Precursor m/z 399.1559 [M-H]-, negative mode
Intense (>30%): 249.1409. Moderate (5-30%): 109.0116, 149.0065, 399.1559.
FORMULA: C22H25FN2O2S
FRAGMENTS: 249.1409 C14H18FN2O-; 149.0065 C8H5OS-; 109.0116 C6H5S-
SMILES: CC1(C(=O)NCc2cccc(F)c2)CCCN(C(=O)CSc2ccccc2)C1
NAME: N-[(3-FLUOROPHENYL)METHYL]-3-METHYL-1-[2-(PHENYLSULFANYL)ACETYL]PIPERIDINE-3-CARBOXAMIDE
INSTRUMENT: Orbitrap ID-X
COLLISION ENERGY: NCE 20%
